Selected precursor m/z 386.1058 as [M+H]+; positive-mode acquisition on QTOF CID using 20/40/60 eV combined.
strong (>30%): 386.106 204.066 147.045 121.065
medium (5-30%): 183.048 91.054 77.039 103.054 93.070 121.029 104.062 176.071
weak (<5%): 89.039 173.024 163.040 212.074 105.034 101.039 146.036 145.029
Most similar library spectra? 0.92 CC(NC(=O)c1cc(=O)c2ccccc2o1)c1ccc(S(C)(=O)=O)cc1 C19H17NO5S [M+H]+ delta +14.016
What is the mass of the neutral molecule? 385.0984
Candidate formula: C20H19NO5S
Which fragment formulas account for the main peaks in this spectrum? 204.066 C11H10NO3+; 183.048 C9H11O2S+; 147.045 C9H7O2+
Can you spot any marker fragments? 91.054 = benzyl/tropylium, 77.039 = phenyl
Any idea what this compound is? N-[1-(4-methanesulfonylphenyl)ethyl]-N-methyl-4-oxo-4H-chromene-2-carboxamide
Predicted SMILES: CC(c1ccc(S(C)(=O)=O)cc1)N(C)C(=O)c1cc(=O)c2ccccc2o1
